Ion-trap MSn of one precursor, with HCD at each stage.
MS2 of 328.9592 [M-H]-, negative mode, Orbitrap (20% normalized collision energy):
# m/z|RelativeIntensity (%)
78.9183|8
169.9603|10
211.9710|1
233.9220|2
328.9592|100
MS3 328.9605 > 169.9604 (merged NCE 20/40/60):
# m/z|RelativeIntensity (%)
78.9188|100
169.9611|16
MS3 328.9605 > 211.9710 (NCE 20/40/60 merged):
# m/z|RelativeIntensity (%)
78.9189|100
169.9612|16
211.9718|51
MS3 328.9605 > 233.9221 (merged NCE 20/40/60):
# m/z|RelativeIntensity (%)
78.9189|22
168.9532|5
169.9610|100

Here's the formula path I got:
C11H10BrN2O3S- -(C5H5NO3S)-> C6H5BrN-
C11H10BrN2O3S- -(C5H5NO)-> C6H5BrNO2S-
So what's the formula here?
C11H11BrN2O3S
Which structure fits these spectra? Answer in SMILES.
Cc1noc(C)c1S(=O)(=O)Nc1ccc(Br)cc1
